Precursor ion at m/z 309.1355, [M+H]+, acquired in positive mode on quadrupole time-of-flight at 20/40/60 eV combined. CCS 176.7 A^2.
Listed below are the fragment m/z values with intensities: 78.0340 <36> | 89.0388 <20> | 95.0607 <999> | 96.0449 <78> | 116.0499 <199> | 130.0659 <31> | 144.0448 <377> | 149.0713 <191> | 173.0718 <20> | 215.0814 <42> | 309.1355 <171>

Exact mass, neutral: 308.1273
Give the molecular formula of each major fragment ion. 215.0814 C12H11N2O2+; 149.0713 C8H9N2O+; 144.0448 C9H6NO+; 116.0499 C8H6N+; 95.0607 C5H7N2+
Any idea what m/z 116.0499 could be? C8H6N+
Neutral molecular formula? C17H16N4O2
Q: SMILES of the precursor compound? O=C(CCNC(=O)c1cccc2cc[nH]c12)Nc1ccncc1
Identify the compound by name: 3-[(1H-indol-7-yl)formamido]-N-(pyridin-4-yl)propanamide
